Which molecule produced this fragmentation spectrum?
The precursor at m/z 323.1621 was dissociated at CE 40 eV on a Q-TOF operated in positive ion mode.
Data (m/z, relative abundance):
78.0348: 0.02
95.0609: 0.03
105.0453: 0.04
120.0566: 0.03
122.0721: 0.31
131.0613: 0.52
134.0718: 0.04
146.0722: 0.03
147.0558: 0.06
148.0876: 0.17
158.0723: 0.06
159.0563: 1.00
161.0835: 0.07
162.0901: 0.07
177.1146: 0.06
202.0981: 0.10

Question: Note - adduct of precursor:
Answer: [M+H]+
Question: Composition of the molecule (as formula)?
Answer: C17H18N6O
Question: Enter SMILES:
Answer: O=c1cc(CN2CCN(c3cnccn3)CC2)nc2ccccn12
